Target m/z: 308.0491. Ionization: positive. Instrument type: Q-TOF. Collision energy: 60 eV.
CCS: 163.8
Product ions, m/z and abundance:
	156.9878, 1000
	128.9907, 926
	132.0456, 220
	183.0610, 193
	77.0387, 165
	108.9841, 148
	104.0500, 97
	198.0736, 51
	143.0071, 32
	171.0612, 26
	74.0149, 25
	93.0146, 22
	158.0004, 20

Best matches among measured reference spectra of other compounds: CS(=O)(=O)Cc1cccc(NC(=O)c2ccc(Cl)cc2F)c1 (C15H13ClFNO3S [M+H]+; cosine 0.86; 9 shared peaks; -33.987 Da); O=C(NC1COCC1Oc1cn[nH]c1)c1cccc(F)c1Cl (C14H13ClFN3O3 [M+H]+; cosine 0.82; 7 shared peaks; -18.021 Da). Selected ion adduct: [M+H]+. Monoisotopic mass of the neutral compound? 307.0411. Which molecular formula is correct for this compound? C15H11ClFNO3. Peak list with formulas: 156.9878 C7H3ClFO+; 128.9907 C6H3ClF+; 108.9841 C6H2Cl+; 104.0500 C7H6N+; 77.0387 C6H5+. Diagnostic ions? 77.0387 = phenyl. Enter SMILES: O=C(O)Cc1cccc(NC(=O)c2ccc(F)cc2Cl)c1. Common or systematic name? 2-[3-(2-chloro-4-fluorobenzamido)phenyl]acetic acid.
